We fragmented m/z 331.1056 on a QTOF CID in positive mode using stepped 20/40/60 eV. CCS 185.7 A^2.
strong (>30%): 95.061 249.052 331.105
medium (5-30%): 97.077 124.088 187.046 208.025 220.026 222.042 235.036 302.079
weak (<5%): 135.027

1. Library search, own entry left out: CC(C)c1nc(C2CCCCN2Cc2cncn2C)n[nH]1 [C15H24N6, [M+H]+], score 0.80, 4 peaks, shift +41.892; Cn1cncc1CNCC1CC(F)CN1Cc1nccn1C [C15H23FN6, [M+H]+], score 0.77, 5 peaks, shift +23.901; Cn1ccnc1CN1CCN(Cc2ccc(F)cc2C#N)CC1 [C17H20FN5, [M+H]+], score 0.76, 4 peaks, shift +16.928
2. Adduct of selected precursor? [M+H]+
3. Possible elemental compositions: C13H11FN8O2 (-1.7 ppm), C16H18N4S2 (+3.1 ppm), C10H15ClN8O3 (+8.4 ppm); 78 CHNOPSFCl formulas within 10 ppm
4. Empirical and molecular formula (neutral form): C16H18N4S2
5. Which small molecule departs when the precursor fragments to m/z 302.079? CH3N
6. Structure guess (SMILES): Cc1nc(-c2cc3c(s2)CCN(Cc2nccn2C)C3)cs1
